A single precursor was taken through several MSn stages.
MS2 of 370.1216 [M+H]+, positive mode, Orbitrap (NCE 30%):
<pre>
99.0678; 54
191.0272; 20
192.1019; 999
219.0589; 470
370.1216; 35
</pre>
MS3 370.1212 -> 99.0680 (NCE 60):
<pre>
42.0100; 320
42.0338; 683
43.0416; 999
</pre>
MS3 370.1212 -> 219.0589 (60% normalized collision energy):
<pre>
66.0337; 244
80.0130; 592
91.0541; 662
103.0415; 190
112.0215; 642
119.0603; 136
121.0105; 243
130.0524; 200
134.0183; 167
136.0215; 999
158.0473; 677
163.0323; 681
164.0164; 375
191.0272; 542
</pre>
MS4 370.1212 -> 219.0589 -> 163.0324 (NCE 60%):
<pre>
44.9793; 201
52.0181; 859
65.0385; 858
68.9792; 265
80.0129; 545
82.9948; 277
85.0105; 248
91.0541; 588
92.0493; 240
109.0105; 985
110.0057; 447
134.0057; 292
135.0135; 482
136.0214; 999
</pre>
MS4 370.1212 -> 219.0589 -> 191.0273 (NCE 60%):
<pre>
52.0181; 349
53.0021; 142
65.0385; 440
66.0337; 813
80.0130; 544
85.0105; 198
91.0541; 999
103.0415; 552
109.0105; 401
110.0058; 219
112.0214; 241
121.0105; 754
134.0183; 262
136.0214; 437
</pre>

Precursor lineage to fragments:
C19H20N3O3S+ -(C14H11N2O2S)-> C5H9NO+
C19H20N3O3S+ -(C8H9NO2)-> C11H11N2OS+ -(C3H4O)-> C8H7N2S+
C19H20N3O3S+ -(C8H9NO2)-> C11H11N2OS+ -(C2H4)-> C9H7N2OS+
Which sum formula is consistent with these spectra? C19H19N3O3S. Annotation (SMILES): O=C(COc1ccccc1)NCCCn1nc(-c2cccs2)ccc1=O.
